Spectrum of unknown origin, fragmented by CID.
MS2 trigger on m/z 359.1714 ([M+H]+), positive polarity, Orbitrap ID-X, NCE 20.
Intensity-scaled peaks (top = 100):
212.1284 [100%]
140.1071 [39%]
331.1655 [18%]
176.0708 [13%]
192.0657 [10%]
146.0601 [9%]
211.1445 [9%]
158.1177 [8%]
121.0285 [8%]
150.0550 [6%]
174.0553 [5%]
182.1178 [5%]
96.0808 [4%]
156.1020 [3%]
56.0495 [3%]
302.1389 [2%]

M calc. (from [M+H]+): 359.1714 - 1.0073 = 358.1641 Da
There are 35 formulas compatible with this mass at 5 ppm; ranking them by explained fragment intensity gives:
C18H22N4O4 +0.1 ppm, 100%
C11H22N10O2S -1.9 ppm, 100%
C12H23N8O3P +2.9 ppm, 100%
C15H23FN4O5 -3.1 ppm, 98%
Fragment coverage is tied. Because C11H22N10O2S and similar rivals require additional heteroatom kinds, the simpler C18H22N4O4 is chosen (+0.1 ppm; RDBE 10).
Fragment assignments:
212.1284 C11H18NO3+, loss of C7H5N3O
182.1178 C10H16NO2+, loss of C8H7N3O2
158.1177 C8H16NO2+, loss of C10H7N3O2
150.0550 C8H8NO2+, loss of C10H15N3O2
146.0601 C9H8NO+, loss of C9H15N3O3
140.1071 C8H14NO+, loss of C10H9N3O3
96.0808 C6H10N+, loss of C12H13N3O4
The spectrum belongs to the C18H22N4O4 compound O=C(O)CCC1CCCN(C(=O)CCn2nnc3ccccc3c2=O)C1.
